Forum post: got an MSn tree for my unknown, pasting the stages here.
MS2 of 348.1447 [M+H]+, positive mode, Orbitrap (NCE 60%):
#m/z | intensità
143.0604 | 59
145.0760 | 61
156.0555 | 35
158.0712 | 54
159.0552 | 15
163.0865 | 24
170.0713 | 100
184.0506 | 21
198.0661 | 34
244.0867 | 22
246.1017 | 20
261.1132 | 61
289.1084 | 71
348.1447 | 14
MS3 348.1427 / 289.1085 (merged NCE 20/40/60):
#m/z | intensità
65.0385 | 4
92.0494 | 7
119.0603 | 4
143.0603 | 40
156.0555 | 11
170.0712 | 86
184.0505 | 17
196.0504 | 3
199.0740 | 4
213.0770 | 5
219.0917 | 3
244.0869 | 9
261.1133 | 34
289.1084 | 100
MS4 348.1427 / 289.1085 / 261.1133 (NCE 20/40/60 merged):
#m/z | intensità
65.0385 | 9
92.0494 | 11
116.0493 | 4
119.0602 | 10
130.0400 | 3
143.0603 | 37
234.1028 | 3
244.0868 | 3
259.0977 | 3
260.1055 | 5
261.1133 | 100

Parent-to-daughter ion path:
C19H18N5O2+, minus C2H5NO gives C17H13N4O+, minus CO gives C16H13N4+
Q: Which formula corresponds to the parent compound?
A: C19H17N5O2
Q: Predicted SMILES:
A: CNC(=O)c1cccc(N2CC(O)=C(c3nc4ccccc4[nH]3)C2=N)c1
